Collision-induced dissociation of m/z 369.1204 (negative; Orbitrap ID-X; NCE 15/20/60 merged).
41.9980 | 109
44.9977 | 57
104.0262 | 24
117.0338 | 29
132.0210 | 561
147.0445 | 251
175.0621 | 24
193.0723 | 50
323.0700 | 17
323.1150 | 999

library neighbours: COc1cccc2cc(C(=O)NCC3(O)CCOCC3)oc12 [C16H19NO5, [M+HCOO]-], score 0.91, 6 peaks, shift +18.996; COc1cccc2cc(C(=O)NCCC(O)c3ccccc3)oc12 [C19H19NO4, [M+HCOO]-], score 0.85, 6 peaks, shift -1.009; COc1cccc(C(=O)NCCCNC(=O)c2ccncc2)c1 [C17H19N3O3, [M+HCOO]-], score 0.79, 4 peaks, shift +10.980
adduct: [M+HCOO]-
formula: C17H16N4O3
precursor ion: C18H17N4O5-
fragments: 323.1150 C17H15N4O3-; 147.0445 C9H7O2-; 41.9980 CNO-
smiles: COc1cccc2cc(C(=O)NC3CN(c4cnccn4)C3)oc12
